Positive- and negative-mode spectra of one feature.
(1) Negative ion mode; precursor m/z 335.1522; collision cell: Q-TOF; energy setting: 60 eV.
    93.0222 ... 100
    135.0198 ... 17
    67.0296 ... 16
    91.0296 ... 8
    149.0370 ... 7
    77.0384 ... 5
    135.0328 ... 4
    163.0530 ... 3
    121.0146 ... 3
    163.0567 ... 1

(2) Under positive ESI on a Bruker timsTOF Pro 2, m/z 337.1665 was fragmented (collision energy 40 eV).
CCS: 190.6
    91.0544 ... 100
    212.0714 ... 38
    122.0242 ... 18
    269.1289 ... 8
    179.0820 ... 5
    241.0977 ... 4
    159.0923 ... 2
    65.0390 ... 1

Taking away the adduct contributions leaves 336.1595 from 335.1522 as [M-H]-, 336.1592 from 337.1665 as [M+H]+.
Formula: C19H20N4O2
Fragments: from the [M+H]+ precursor, 269.1289 C16H17N2O2+; 212.0714 C13H10NO2+; 179.0820 C9H11N2O2+; 122.0242 C6H4NO2+; 91.0544 C7H7+
Smiles: C(CNC(=O)c1ccc(OCc2ccccc2)nc1)Cn1ccnc1
